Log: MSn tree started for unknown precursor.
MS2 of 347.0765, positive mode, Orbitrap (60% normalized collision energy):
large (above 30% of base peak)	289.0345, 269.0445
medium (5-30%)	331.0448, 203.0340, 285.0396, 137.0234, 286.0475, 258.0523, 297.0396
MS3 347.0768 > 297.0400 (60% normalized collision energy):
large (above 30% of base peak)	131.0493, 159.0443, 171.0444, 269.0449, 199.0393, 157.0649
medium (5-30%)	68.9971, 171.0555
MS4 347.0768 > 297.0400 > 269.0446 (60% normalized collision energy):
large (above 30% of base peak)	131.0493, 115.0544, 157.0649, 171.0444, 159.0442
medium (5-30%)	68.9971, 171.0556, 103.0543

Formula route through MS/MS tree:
C17H15O8+ -(CH6O2)-> C16H9O6+ -(CO)-> C15H9O5+
Question: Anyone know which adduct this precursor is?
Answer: [M+H]+
Question: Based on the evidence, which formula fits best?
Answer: C17H14O8
Question: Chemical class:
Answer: Flavonoids / O-methylated flavonoids
Question: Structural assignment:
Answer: COc1c(O)cc2oc(-c3ccc(O)c(O)c3)c(OC)c(=O)c2c1O
Question: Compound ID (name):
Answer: Axillarin
